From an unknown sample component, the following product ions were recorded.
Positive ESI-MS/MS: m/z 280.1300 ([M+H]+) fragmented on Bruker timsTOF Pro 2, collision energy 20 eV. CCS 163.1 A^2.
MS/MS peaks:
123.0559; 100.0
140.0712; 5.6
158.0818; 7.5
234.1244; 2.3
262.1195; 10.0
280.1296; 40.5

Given [M+H]+, one obtains M = 280.1300 - 1.0073 = 279.1227 Da.
For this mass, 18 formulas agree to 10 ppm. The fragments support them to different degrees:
C13H17N3O4 +2.9 ppm, 100%
C11H19F2N3OS +3.7 ppm, 94%
C11H14FN7O -6.0 ppm, 80%
C13H18ClN5 -8.4 ppm, 80%
Note: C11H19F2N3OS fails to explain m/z 140.0712, but C13H17N3O4 accounts for it as C7H10NO2+.
Best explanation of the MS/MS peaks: C13H17N3O4 (+2.9 ppm, RDBE 7).
Given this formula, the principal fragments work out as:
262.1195 C13H16N3O3+, loss of water (H2O)
158.0818 C7H12NO3+, loss of C6H6N2O
140.0712 C7H10NO2+, loss of C6H8N2O2
123.0559 C6H7N2O+, loss of C7H11NO3
Which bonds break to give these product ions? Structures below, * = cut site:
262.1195 *C(=O)C12COCC1CN(C(=O)c1[nH]nc(C)c1C)C2
158.0818 *N1CC2COCC2(C(=O)O)C1
123.0559 *C(=O)c1[nH]nc(C)c1C
So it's Cc1n[nH]c(C(=O)N2CC3COCC3(C(=O)O)C2)c1C, which fits C13H17N3O4.
